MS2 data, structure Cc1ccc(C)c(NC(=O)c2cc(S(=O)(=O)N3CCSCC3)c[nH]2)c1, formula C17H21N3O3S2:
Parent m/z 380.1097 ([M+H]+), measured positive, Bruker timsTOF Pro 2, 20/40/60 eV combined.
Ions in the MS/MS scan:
**TALL (over 30%)** 121.0892 277.0651 165.9998 213.1032
**MEDIUM (5 to 30%)** 380.1110 104.0536 106.0658 107.0733
CCS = 199.3
